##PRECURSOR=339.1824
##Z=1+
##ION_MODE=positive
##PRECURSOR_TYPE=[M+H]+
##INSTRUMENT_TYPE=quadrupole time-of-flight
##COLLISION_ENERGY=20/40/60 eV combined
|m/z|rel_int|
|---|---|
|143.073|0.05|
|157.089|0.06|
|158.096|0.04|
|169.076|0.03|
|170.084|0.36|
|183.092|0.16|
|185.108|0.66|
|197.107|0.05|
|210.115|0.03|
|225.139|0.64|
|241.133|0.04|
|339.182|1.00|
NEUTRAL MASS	338.1743
PRECURSOR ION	C19H23N4O2+
FRAGMENTS	225.139 C15H17N2+, 185.108 C12H13N2+, 170.084 C11H10N2+
FORMULA	C19H22N4O2
RDBE	11
GROUPS	alcohol, aniline nitrogen, benzene ring, pyridine, pyrrolidine, pyrazole
SMILES	Cc1cnc2c(C)cccc2c1N1CC(O)C(Oc2cnn(C)c2)C1
